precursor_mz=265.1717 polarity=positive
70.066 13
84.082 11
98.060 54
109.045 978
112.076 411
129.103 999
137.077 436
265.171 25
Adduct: [M+H]+
Formula: C15H21FN2O
Fragments: 137.077 C9H10F+; 129.103 C6H13N2O+; 112.076 C6H10NO+; 109.045 C7H6F+; 98.060 C5H8NO+
Diagnostic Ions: 109.045 = fluorobenzyl
Smiles: CCC(NC1CCC(=O)N(C)C1)c1ccccc1F
Name: 5-{[1-(2-fluorophenyl)propyl]amino}-1-methylpiperidin-2-one
Instrument: Bruker timsTOF Pro 2
Collision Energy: 20 eV
Ccs: 161.9
